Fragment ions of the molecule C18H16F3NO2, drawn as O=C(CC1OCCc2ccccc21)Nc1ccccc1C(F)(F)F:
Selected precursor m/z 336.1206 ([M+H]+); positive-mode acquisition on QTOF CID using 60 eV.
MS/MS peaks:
**abundant, 30-100%** 79.054 [C6H7+], 105.070 [C8H9+], 133.065 [C9H9O+]
**less abundant, 5-30%** 77.039 [C6H5+], 91.054 [C7H7+], 103.054 [C8H7+], 115.055 [C9H7+]
**low abundance, 0-5%** 168.025 [C8H4F2NO+]
